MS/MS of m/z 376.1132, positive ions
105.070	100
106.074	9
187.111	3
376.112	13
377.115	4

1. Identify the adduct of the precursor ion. [M+H]+
2. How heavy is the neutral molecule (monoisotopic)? 375.1053
3. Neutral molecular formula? C18H18FN3O3S
4. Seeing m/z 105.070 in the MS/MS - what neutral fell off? C10H10FN3O3S
5. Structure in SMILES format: COc1cc(S(=O)(=O)Nc2ccnn2Cc2cccc(C)c2)ccc1F
6. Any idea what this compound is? 4-fluoro-3-methoxy-N-{1-[(3-methylphenyl)methyl]-1H-pyrazol-5-yl}benzene-1-sulfonamide
7. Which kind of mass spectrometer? Bruker timsTOF Pro 2
8. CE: 20 eV
9. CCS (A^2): 188.2
